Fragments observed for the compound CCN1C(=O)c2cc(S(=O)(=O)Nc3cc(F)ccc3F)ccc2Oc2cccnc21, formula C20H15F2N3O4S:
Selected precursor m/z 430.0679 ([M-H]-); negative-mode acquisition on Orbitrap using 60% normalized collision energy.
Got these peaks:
128.031;100% C6H4F2N-
127.023;30%
210.043;23%
430.067;7% C20H14F2N3O4S-
402.036;5% C18H10F2N3O4S-
273.070;5%
289.065;4% C14H13N2O3S-
317.060;4% C15H13N2O4S-
107.017;4%
135.019;3% C6H3N2O2-
213.030;3%
113.020;3% C6H3F2-
87.011;3% C6HN-
239.082;2% C14H11N2O2-
190.985;2%
